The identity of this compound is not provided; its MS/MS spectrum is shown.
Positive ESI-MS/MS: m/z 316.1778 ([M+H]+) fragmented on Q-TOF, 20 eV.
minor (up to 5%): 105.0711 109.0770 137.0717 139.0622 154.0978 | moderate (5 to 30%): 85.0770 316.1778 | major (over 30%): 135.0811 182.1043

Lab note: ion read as [M+H]+, so M = 316.1778 - 1.0073 = 315.1705 Da.
Accurate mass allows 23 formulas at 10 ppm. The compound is C16H21N5O2 (+3.2 ppm, 9 rings plus double bonds).
Assign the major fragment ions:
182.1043 C7H12N5O+, loss of C9H10O
139.0622 C5H7N4O+, loss of C11H15NO
137.0717 C7H9N2O+, loss of C9H13N3O
135.0811 C9H11O+, loss of C7H11N5O
105.0711 C8H9+, loss of C8H13N5O2
85.0770 C4H9N2+, loss of C12H13N3O2
These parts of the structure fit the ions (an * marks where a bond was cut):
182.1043 *N1CCN(C(=O)c2c[nH]nn2)CC1
137.0717 *C(=O)N1CCN(C(*)C)CC1
135.0811 *C(C)c1cccc(OC)c1
105.0711 *c1cccc(C(*)C)c1
This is 1-[1-(3-methoxyphenyl)ethyl]-4-(1H-1,2,3-triazole-4-carbonyl)piperazine (C16H21N5O2): COc1cccc(C(C)N2CCN(C(=O)c3c[nH]nn3)CC2)c1
